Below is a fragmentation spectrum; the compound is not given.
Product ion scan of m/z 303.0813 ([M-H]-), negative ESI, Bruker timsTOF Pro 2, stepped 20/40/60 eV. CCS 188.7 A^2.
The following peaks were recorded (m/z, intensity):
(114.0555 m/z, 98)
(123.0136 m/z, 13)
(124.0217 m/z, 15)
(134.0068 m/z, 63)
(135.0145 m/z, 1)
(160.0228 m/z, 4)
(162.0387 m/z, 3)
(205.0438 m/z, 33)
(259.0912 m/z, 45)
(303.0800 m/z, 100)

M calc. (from [M-H]-): 303.0813 + 1.0073 = 304.0886 Da
formula_candidates=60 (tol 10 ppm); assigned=C15H16N2O3S; error=+1.4 ppm; rdbe=9
Diagnostic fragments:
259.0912 C14H15N2OS-, loss of carbon dioxide (CO2)
205.0438 C10H9N2OS-, loss of C5H6O2
162.0387 C9H8NS-, loss of C6H7NO3
160.0228 C9H6NS-, loss of C6H9NO3
134.0068 C7H4NS-, loss of C8H11NO3
114.0555 C5H8NO2-, loss of C10H7NOS
Fragment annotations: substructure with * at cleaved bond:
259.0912 *C1CCN(C(=O)CCc2nc3ccccc3s2)C1
205.0438 *N(*)C(=O)CCc1nc2ccccc2s1
162.0387 *CCc1nc2ccccc2s1
160.0228 *CCc1nc2ccccc2s1
Matched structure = 1-[3-(1,3-benzothiazol-2-yl)propanoyl]pyrrolidine-3-carboxylic acid, C15H16N2O3S, O=C(O)C1CCN(C(=O)CCc2nc3ccccc3s2)C1
